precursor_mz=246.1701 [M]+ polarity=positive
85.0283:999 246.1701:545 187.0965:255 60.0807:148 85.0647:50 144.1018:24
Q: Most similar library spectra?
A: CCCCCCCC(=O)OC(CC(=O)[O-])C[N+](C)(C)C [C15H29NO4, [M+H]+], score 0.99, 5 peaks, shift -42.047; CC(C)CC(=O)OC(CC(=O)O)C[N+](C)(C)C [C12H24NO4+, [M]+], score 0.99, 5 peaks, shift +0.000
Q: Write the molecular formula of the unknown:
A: C12H24NO4+
Q: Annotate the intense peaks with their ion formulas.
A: 187.0965 C9H15O4+; 85.0647 C5H9O+; 85.0283 C4H5O2+; 60.0807 C3H10N+
Q: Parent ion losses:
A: C3H9N (trimethylamine) to 187.0965
Q: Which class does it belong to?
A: Fatty Acyls / Fatty acid esters
Q: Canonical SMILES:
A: C(C(=O)O)C(C[N+](C)(C)C)OC(=O)CCCC
Q: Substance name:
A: Valerylcarnitine
Q: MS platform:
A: Orbitrap ID-X
Q: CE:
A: 20% (normalized)
